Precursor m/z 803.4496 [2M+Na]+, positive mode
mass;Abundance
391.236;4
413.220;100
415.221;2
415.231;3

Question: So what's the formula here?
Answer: C25H30N2O2
Question: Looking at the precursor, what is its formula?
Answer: C50H60N4NaO4+
Question: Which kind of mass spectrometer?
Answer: Bruker timsTOF Pro 2
Question: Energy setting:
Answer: 40 eV
Question: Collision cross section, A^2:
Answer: 286.3
